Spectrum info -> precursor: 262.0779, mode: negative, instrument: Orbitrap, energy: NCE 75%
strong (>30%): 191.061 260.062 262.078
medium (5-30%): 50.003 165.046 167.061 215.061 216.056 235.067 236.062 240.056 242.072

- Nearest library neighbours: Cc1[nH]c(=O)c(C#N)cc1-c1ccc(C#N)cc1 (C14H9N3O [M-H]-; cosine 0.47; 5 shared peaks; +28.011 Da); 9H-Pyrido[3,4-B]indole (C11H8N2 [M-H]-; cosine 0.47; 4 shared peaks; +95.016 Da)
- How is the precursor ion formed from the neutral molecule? [M-H]-
- Composition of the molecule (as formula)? C16H10FN3
- Determine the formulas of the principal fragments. 242.072 C16H8N3-; 167.061 C11H7N2-; 165.046 C11H5N2-
- Is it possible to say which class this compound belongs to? Pyridoindoles
- Translate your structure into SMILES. Fc1ccc(-c2ccc3c(c2)[nH]c2ccncc23)cn1
